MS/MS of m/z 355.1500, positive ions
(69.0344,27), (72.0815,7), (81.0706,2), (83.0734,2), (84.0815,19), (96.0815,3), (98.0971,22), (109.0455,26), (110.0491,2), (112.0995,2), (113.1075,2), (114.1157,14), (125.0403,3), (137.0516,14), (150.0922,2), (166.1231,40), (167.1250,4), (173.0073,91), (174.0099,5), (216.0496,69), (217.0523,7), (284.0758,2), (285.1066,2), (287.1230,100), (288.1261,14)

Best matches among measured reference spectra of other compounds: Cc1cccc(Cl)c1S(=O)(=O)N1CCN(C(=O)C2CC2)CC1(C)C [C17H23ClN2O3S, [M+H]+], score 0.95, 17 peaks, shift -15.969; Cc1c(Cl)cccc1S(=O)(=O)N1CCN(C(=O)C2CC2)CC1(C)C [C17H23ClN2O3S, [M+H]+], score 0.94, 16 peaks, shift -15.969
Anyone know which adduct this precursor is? [M+H]+
exact_mass_neutral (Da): 354.1413
Top-ranked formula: C17H23FN2O3S
Interpreted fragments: 287.1230 C13H20FN2O2S+, 216.0496 C9H11FNO2S+, 173.0073 C7H6FO2S+, 166.1231 C10H16NO+, 69.0344 C4H5O+
SMILES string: Cc1cccc(F)c1S(=O)(=O)N1CCN(C(=O)C2CC2)CC1(C)C
Instrument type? Bruker timsTOF Pro 2
CE: 40 eV
CCS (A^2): 178.5
